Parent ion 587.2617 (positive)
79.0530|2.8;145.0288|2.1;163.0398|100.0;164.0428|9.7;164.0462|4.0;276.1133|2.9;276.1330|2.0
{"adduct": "[2M+H]+", "formula": "C15H19NO5", "fragments": "163.0398 C9H7O3+", "smiles": "Cc1c(C(=O)O)cccc1C(=O)NCC1(CO)CCOC1", "instrument": "Bruker timsTOF Pro 2", "collision_energy": "60 eV", "ccs": "237.6"}
